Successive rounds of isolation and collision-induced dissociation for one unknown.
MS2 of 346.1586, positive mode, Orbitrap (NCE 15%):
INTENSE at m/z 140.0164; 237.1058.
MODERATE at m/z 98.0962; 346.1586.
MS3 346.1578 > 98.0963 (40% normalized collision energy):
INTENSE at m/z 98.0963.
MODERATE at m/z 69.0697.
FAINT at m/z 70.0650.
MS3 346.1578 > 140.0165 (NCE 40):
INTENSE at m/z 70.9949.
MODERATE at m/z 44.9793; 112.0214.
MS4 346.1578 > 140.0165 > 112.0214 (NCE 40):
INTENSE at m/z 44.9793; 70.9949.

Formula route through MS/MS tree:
C18H24N3O2S+ -(C12H12N2O2S)-> C6H12N+
C18H24N3O2S+ -(C12H18N2O)-> C6H6NOS+ -(CO)-> C5H6NS+
Adduct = [M+H]+
Formula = C18H23N3O2S
Smiles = Cc1nc(C)c(C(=O)N2CCC(COc3ncccc3C)CC2)s1
